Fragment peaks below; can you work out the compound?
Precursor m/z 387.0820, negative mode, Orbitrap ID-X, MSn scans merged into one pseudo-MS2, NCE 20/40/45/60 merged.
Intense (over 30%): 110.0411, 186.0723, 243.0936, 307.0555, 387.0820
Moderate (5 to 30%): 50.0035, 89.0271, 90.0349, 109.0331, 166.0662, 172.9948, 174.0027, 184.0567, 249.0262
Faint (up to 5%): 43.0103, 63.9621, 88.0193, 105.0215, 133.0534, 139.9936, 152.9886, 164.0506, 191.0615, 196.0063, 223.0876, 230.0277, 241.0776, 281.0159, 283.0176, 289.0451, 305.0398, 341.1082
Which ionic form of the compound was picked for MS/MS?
[M-H]-
Molecular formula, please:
C19H17FN2O4S
Structure, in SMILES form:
CN(Cc1ccco1)C(=O)c1cccc(S(=O)(=O)Nc2ccccc2F)c1
